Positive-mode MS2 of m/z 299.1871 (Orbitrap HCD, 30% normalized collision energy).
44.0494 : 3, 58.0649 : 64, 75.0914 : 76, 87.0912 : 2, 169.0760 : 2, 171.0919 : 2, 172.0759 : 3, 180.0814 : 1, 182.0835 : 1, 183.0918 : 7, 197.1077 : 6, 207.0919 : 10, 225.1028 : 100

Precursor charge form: [M+H]+
Neutral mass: 298.1794
Which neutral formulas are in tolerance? C9H24ClFN8 (+0.6 ppm), C17H22N4O (+1.6 ppm), C9H26N6O3S (+3.7 ppm); 8 CHNOPSFCl formulas within 5 ppm
Suggest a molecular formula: C17H22N4O
Exercise: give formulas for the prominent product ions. 225.1028 C14H13N2O+; 75.0914 C3H11N2+; 58.0649 C3H8N+
What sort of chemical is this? Organoheterocyclic compounds > Pyrroles > Substituted pyrroles
Output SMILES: c1(CN(C)CCN)c[nH]cc1-c1cccc(NC(=O)C=C)c1
